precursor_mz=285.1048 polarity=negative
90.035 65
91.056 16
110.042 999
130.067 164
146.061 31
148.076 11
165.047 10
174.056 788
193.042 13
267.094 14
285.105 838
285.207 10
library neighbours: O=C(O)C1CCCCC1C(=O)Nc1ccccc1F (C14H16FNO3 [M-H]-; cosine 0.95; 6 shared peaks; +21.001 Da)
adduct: [M-H]-
formula: C16H15FN2O2
precursor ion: C16H14FN2O2-
fragments: 174.056 C10H8NO2-; 146.061 C9H8NO-; 130.067 C9H8N-; 110.042 C6H5FN-; 90.035 C6H4N-
smiles: Cc1ccc(C(=O)NCC(=O)Nc2ccc(F)cc2)cc1
instrument: Bruker timsTOF Pro 2
collision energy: stepped 20/40/60 eV
ccs: 171.5
